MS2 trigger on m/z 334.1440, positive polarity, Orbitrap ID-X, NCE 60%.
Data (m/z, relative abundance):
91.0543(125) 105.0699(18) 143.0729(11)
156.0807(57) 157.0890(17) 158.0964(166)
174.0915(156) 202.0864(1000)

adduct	[M+H]+
formula	C21H19NO3
smiles	Cc1ccc2nc(C)cc(C(=O)OC(C)C(=O)c3ccccc3)c2c1
